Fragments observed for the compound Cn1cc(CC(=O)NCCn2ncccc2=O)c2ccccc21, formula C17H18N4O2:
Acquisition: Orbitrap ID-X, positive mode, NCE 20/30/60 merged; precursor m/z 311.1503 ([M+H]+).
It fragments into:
144.0806:999[C10H10N+] 140.0818:229[C6H10N3O+] 123.0551:224[C6H7N2O+] 311.1500:137[C17H19N4O2+] 215.1181:134[C13H15N2O+] 172.0757:67[C11H10NO+]
